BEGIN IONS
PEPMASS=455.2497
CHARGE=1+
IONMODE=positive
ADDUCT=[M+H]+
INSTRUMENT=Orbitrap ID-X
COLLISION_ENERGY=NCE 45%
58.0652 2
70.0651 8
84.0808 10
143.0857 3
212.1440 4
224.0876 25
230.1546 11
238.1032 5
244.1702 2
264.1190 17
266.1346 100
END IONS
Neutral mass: 454.2420
What's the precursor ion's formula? C30H32FN2O+
Peak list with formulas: 266.1346 C18H17FN+; 264.1190 C18H15FN+; 238.1032 C16H13FN+; 230.1546 C15H20NO+; 224.0876 C15H11FN+; 143.0857 C11H11+; 84.0808 C5H10N+; 70.0651 C4H8N+
Give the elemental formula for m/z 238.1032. C16H13FN+
Neutral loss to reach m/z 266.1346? C12H15NO
Substructure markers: 84.0808 = tetrahydropyridinium (piperidine type)
Identify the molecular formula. C30H31FN2O
Sum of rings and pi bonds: 16
What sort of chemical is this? Pyrroles / Substituted pyrroles
Notes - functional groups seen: tertiary amine; benzene ring; indole; piperidine; aryl fluoride
Please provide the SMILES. Fc1ccc(-n2cc(CCCCN3CCC4(CC3)OCc3ccccc34)c3ccccc32)cc1
Compound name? Siramesine
